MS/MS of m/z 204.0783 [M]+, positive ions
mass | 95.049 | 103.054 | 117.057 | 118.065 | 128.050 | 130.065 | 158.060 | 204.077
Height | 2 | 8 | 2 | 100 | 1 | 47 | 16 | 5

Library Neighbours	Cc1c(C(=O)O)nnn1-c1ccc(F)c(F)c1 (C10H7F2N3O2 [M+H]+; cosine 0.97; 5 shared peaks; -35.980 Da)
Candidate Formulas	C12H12O3 (+1.0 ppm), C10H14F2S (+2.1 ppm), C5H12N6OS (-2.4 ppm), C9H13FO4 (-4.6 ppm)
Formula	C12H12O3
Smiles	Cc1cc2occ(CC(=O)O)c2cc1C
Instrument	Orbitrap ID-X
Collision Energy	NCE 30%
